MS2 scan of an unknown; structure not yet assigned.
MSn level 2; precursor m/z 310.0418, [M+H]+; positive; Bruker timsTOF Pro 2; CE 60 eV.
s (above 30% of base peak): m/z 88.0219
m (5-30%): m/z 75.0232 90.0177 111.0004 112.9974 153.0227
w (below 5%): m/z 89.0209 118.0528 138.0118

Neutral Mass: 309.0339
Fragments: 153.0227 C7H6ClN2+, 111.0004 C4H3N2S+, 88.0219 C3H6NS+, 75.0232 C6H3+
Formula: C13H12ClN3O2S
Rdbe: 9
Groups: amide; thioether; benzene ring; aryl chloride
Smiles: CC(=O)N1CSCC1c1nc(-c2cccc(Cl)c2)no1
